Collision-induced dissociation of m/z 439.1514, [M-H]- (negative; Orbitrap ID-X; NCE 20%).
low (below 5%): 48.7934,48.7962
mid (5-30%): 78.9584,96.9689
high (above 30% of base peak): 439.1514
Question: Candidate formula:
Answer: C21H29O8P
Question: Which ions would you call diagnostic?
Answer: 96.9689 = dihydrogen phosphate
Question: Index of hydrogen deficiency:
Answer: 8
Question: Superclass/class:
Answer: Steroids and steroid derivatives / Pregnane steroids
Question: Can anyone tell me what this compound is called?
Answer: Prednisolone phosphate
Question: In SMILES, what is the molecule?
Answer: CC12C=CC(=O)C=C1CCC1C2C(O)CC2(C)C1CCC2(O)C(=O)COP(=O)(O)O
